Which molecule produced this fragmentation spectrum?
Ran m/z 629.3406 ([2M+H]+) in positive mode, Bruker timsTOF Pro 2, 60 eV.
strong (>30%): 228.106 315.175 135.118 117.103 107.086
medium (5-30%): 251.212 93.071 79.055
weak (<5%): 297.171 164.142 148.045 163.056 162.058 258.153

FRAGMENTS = 251.212 C15H27N2O+; 228.106 C11H18NO2S+; 164.142 C11H18N+; 135.118 C10H15+; 117.103 C5H13N2O+; 107.086 C8H11+; 93.071 C7H9+; 79.055 C6H7+
FORMULA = C15H26N2O3S
SMILES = CCCNC(=O)CN1C2CC3CCC2(CS1(=O)=O)C3(C)C
